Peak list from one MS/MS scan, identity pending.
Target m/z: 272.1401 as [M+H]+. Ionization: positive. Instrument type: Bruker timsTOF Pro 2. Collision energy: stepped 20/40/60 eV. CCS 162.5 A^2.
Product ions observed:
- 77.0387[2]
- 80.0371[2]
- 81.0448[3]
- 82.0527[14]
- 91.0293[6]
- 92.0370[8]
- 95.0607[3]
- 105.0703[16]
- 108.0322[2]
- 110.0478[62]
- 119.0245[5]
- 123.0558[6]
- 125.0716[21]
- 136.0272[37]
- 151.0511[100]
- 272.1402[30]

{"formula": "C15H17N3O2", "name": "3-(2-methoxypyridin-3-yl)-1-(1-phenylethyl)urea", "smiles": "COc1ncccc1NC(=O)NC(C)c1ccccc1"}
